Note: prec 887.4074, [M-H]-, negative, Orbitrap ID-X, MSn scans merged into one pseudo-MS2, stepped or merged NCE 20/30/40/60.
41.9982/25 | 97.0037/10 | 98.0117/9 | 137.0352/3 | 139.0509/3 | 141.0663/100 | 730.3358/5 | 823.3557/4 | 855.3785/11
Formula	C49H54F2N8O6
Fragments	855.3785 C48H49F2N8O5-; 141.0663 C6H9N2O2-; 41.9982 CNO-
Neutral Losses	CH4O (methanol) to 855.3785
Class	Fluorenes
Name	Ledipasvir
Smiles	COC(=O)NC(C(=O)N1CC2(CC2)CC1c1ncc(-c2ccc3c(c2)C(F)(F)c2cc(-c4ccc5nc(C6C7CCC(C7)N6C(=O)C(NC(=O)OC)C(C)C)[nH]c5c4)ccc2-3)[nH]1)C(C)C
